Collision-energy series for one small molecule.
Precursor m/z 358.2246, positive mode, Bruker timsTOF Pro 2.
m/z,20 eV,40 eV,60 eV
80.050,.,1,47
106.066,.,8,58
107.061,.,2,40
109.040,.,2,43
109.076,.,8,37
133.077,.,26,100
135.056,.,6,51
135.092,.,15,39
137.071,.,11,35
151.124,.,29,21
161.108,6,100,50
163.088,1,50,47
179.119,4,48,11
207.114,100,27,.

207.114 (C11H15N2O2+) rules the low-energy spectrum, and 133.077 (C8H9N2+) rules the high-energy one.
adduct	[M+H]+
formula	C19H27N5O2
smiles	CCn1cc(C(=O)N2CCC(n3cc(C)cn3)C2)c(C2CCOCC2)n1
